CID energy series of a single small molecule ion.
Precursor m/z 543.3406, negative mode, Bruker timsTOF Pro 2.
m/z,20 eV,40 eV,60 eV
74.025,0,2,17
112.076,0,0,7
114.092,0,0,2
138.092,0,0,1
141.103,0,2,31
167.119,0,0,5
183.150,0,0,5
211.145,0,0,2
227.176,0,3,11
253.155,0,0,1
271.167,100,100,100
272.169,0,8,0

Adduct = [2M-H]-
Fragments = 271.167 C13H23N2O4-; 227.176 C12H23N2O2-; 141.103 C7H13N2O-; 74.025 C2H4NO2-
Formula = C13H24N2O4
Smiles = CC1CN(C(C(=O)NCC(=O)O)C(C)C)CC(C)O1
